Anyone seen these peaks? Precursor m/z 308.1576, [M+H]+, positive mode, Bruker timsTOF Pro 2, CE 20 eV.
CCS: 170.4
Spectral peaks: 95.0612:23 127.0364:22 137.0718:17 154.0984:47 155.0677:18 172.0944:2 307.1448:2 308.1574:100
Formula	C16H19F2N3O
Smiles	CCC(NC(=O)CCc1cnn(C)c1)c1cc(F)ccc1F
Name	N-[1-(2,5-difluorophenyl)propyl]-3-(1-methyl-1H-pyrazol-4-yl)propanamide
